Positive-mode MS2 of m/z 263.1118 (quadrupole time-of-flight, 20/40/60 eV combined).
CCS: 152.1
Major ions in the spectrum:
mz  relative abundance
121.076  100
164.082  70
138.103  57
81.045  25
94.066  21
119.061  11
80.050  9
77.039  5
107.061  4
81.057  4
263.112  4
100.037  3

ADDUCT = [M+H]+
FORMULA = C10H13F3N4O
FRAGMENTS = 164.082 C8H10N3O+, 138.103 C7H12N3+, 121.076 C7H9N2+, 94.066 C6H8N+, 81.045 C4H5N2+
SMILES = C(F)(F)(F)CNC(=O)N1CCCC1c1ccn[nH]1
